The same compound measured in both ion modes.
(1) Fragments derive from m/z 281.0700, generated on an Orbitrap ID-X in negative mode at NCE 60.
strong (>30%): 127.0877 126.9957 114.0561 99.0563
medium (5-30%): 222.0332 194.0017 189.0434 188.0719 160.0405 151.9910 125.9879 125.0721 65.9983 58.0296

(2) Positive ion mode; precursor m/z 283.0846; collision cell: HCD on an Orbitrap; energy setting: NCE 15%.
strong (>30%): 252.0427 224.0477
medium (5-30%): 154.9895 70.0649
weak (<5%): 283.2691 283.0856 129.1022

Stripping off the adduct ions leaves 282.0773 from 281.0700 as [M-H]-, 282.0773 from 283.0846 as [M+H]+.
formula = C13H15ClN2O3
fragments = from the [M+H]+ precursor, 252.0427 C12H11ClNO3+; 224.0477 C11H11ClNO2+; 154.9895 C7H4ClO2+; 70.0649 C4H8N+
smiles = C(=O)(NC)C1CCCN1C(=O)c1ccc(O)c(Cl)c1
